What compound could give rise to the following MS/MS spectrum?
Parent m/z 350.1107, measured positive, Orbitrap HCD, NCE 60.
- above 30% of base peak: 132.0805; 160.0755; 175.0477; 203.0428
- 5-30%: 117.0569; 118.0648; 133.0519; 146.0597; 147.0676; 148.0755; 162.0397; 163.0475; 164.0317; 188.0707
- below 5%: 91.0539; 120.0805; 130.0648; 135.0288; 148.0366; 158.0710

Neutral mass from [M+H]+: 350.1107 - 1.0073 = 349.1034 Da.
Candidates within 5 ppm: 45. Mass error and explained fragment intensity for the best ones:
C17H14F3N3O2 -1.1 ppm, 100%
C12H20N3O7P -1.3 ppm, 99%
C8H16F4N7O2P -1.4 ppm, 96%
C18H18F2NO2P -2.6 ppm, 82%
C10H11F4N9O +3.3 ppm, 98%
Most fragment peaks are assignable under C17H14F3N3O2, so it is kept (-1.1 ppm, RDBE 11).
What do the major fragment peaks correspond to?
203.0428 C8H6F3N2O+, loss of C9H9NO
175.0477 C7H6F3N2+, loss of C10H9NO2
163.0475 C6H6F3N2+, loss of C11H9NO2
162.0397 C6H5F3N2+, loss of C11H10NO2
160.0755 C10H10NO+, loss of C7H5F3N2O
148.0755 C9H10NO+, loss of C8H5F3N2O
132.0805 C9H10N+, loss of C8H5F3N2O2
For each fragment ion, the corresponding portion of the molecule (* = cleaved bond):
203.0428 *CC(=O)Nc1ccc(C(F)(F)F)cn1
163.0475 *Nc1ccc(C(F)(F)F)cn1
162.0397 *Nc1ccc(C(F)(F)F)cn1
160.0755 *COc1cccc2c1ccn2C
Compound: EiM08-38356. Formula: C17H14F3N3O2. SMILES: Cn1ccc2c(OCC(=O)Nc3ccc(C(F)(F)F)cn3)cccc21.
